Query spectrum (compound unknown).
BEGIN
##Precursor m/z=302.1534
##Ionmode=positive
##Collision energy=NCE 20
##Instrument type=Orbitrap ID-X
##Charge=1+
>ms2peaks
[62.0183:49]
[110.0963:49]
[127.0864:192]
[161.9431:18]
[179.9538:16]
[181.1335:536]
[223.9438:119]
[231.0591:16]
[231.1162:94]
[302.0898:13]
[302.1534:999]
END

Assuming [M+H]+, subtracting the adduct gives 302.1534 - 1.0073 = 301.1461 Da for the neutral.
Candidates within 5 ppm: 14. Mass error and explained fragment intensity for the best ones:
C13H23N3O3S +0.4 ppm, 84%
C11H17F2N7O -0.5 ppm, 80%
C14H16FN7 +3.3 ppm, 13%
C8H18F3N7O2 -4.3 ppm, 71%
The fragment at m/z 62.0183 argues against C11H17F2N7O, since only C13H23N3O3S gives a fit, namely C2H6S+.
Scoring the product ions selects C13H23N3O3S (mass error +0.4 ppm, RDBE 4).
Interpreting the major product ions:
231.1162 C10H19N2O2S+, loss of C3H5NO
181.1335 C10H17N2O+, loss of C3H7NO2S
127.0864 C6H11N2O+, loss of C7H13NO2S
110.0963 C7H12N+, loss of C6H12N2O3S
62.0183 C2H6S+, loss of C11H18N3O3
The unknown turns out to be N-[1-(1-methyl-2-oxopyrrolidin-3-yl)piperidin-4-yl]cyclopropanesulfonamide; its formula is C13H23N3O3S and its SMILES is CN1CCC(N2CCC(NS(=O)(=O)C3CC3)CC2)C1=O.
